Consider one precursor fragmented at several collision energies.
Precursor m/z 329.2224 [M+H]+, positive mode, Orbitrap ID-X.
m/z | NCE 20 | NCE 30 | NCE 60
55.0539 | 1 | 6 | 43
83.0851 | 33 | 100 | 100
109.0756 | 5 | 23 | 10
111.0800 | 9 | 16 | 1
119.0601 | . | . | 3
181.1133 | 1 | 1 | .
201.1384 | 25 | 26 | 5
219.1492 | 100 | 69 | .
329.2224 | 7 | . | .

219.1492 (C13H19N2O+) is most intense at low collision energy but is overtaken by 83.0851 (C6H11+) at high collision energy.
formula: C20H28N2O2
name: N-{2-[(cyclohexylcarbonyl)amino]phenyl}cyclohexanecarboxamide
smiles: O=C(Nc1ccccc1NC(=O)C1CCCCC1)C1CCCCC1
